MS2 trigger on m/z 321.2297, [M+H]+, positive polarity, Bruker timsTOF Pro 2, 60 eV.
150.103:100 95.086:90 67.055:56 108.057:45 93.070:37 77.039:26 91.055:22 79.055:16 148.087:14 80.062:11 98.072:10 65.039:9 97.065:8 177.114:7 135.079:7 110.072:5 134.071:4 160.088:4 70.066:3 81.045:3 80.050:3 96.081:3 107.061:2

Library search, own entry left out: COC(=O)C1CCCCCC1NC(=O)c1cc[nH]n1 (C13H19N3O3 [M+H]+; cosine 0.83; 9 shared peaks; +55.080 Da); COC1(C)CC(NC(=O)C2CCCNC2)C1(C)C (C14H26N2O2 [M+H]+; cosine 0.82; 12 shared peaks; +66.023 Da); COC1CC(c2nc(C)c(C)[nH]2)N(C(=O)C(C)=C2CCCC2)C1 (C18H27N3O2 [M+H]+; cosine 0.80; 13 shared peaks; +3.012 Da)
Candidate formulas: C10H28N10S (+1.6 ppm), C17H28N4O2 (+3.7 ppm), C12H29ClN8 (+6.4 ppm); 12 CHNOPSFCl formulas within 10 ppm
Give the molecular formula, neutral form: C17H28N4O2
Give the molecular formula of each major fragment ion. 150.103 C8H12N3+, 108.057 C5H6N3+, 95.086 C7H11+, 93.070 C7H9+, 91.055 C7H7+, 79.055 C6H7+, 77.039 C6H5+, 67.055 C5H7+
Identify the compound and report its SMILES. n1c(N2CCCC(NC3CC(C)(OC)C3(C)C)C2=O)ccn1C
